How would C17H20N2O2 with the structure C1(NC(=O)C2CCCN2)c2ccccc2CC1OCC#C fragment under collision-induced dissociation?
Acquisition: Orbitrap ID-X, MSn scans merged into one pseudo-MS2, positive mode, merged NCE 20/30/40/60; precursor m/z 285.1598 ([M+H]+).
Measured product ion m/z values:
# 30-100%
153.0698 [C12H9+] / 152.0619 [C12H8+] / 128.0619 [C10H8+] / 70.0649 [C4H8N+]
# 5-30%
285.1603 [C17H21N2O2+] / 188.1070 [C12H14NO+] / 171.0805 [C12H11O+] / 150.0463 / 143.0854 [C11H11+] / 129.0698 [C10H9+] / 126.0463 [C10H6+] / 115.0865 [C5H11N2O+] / 115.0541 [C9H7+] / 102.0463 [C8H6+] / 98.0150 [C8H2+] / 78.0463 [C6H6+]
